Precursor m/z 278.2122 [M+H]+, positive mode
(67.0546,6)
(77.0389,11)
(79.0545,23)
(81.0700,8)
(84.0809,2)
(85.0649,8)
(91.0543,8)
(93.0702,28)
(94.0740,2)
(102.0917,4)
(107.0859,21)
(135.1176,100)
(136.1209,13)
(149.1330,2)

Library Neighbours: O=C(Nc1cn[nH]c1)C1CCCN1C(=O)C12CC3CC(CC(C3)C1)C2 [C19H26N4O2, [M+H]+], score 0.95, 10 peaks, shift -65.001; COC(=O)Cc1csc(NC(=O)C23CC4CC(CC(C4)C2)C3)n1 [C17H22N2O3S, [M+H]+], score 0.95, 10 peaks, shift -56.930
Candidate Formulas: C14H28FNO3 (-1.4 ppm), C17H27NO2 (+2.7 ppm), C10H24FN7O (+8.2 ppm); 6 CHNOPSFCl formulas within 10 ppm
Formula: C17H27NO2
Fragments: 135.1176 C10H15+, 107.0859 C8H11+, 93.0702 C7H9+, 81.0700 C6H9+, 79.0545 C6H7+
Groups: amide
Smiles: O1CCCC1CNC(=O)CC12CC3CC(CC(C3)C1)C2
Instrument: Bruker timsTOF Pro 2
Collision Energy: 60 eV
Ccs: 169.1
